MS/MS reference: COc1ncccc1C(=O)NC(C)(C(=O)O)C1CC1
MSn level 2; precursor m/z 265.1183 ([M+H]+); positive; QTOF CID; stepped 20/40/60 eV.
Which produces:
Major: 136.040. Moderate: 78.035 153.067 219.114 265.119. Minor: 80.051 106.030 108.045.
